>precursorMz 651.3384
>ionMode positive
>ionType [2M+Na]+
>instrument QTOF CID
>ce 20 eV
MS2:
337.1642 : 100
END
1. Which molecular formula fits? C17H22N4O2
2. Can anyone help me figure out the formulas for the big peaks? 337.1642 C17H22N4NaO2+
